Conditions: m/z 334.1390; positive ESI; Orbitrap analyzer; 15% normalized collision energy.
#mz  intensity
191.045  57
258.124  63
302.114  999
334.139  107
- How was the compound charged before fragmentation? [M+H]+
- Exact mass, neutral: 333.1325
- Composition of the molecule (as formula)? C16H19N3O5
- What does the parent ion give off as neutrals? CH4O (methanol) to 302.114
- Calc. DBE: 9
- Predicted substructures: amide, methoxy, carbamate, piperidine, furan
- Structure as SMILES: COC(=O)N1CCC(CNC(=O)c2cc(-c3ccco3)on2)CC1
